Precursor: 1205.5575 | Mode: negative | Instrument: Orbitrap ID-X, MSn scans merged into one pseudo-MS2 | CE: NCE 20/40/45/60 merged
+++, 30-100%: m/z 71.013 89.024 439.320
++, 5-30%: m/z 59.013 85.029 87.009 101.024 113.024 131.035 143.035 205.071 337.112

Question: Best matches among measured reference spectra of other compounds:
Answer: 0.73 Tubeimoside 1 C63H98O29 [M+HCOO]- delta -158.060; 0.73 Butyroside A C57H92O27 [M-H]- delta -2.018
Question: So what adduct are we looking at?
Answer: [M-H]-
Question: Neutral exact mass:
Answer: 1206.5669
Question: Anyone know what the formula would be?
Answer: C57H90O27
Question: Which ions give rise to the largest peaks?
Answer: 337.112 C13H21O10-; 131.035 C5H7O4-; 89.024 C3H5O3-; 85.029 C4H5O2-; 71.013 C3H3O2-
Question: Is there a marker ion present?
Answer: 113.024 = hexuronic-acid or hexose ring fragment; 59.013 = acetate or sugar cross-ring ion
Question: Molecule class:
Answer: Lipids and lipid-like molecules > Prenol lipids > Terpene glycosides
Question: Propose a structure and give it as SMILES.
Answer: C1(OC2OC(C)C(OC3OCC(O)C(O)C3O)C(O)C2O)C(OC(=O)C23CCC(C)(C)CC2C2=CCC4C5(C)CC(O)C(OC6OC(CO)C(O)C(O)C6OC6OCC(O)C(O)C6O)C(C)(C(=O)O)C5CCC4(C)C2(C)CC3)OCC(O)C1O
